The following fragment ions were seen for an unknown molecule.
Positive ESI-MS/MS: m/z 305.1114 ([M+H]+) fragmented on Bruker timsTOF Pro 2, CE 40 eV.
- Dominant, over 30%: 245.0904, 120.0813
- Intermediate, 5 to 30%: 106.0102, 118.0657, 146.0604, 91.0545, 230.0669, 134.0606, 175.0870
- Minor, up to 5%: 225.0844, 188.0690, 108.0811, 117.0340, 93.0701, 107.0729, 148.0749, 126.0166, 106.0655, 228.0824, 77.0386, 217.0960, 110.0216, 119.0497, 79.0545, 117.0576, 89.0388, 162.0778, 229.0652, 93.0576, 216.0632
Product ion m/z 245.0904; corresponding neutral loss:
C2H4O2
Proposed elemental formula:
C13H15F3N2O3
Degree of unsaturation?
6
Identify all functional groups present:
ester; amide; methoxy; aniline nitrogen; benzene ring; trifluoromethyl
Structure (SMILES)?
COC(=O)CNc1cc(C(=O)NCC(F)(F)F)ccc1C
What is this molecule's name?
methyl 2-({2-methyl-5-[(2,2,2-trifluoroethyl)carbamoyl]phenyl}amino)acetate
